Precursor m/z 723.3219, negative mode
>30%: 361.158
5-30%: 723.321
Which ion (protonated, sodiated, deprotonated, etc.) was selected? [2M-H]-. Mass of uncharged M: 362.1642. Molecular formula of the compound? C19H23FN2O4. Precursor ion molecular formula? C38H45F2N4O8-. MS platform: Bruker timsTOF Pro 2. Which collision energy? 20 eV. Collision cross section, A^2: 265.7.
